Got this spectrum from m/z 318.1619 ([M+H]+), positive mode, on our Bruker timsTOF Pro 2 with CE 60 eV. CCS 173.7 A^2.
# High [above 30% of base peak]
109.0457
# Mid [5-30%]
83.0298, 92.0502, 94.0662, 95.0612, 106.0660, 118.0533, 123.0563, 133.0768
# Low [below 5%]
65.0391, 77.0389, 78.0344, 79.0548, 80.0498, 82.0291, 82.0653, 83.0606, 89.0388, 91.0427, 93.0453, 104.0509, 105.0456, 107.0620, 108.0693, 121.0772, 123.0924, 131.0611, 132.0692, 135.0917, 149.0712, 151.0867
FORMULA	C17H20FN3O2
SMILES	CN(Cc1cccc(F)c1)C(=O)c1cn(C)nc1C1CCOC1
